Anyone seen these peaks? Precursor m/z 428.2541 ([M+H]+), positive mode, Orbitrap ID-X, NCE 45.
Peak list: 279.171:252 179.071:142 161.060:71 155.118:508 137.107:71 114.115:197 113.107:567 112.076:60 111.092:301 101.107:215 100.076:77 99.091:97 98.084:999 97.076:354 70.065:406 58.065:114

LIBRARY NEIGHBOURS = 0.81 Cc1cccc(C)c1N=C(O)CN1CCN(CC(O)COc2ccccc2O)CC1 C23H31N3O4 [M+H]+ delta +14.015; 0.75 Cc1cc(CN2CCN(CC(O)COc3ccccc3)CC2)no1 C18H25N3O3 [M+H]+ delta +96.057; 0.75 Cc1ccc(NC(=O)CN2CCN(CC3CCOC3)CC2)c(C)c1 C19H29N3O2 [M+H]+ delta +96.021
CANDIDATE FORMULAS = C24H33N3O4 (-0.7 ppm), C16H37N5O6S (+0.9 ppm), C17H33N9O2S (-2.3 ppm), C20H40F2NO2PS (-4.0 ppm), C17H38FN5O2S2 (+4.0 ppm); 35 CHNOPSFCl formulas within 5 ppm
FORMULA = C24H33N3O4
FRAGMENTS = 279.171 C15H23N2O3+, 155.118 C8H15N2O+, 113.107 C6H13N2+, 111.092 C6H11N2+, 101.107 C5H13N2+, 98.084 C5H10N2+, 97.076 C5H9N2+, 70.065 C4H8N+
NAME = ranolazine
SMILES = N1(CC(=O)Nc2c(C)cccc2C)CCN(CC(O)COc2ccccc2OC)CC1
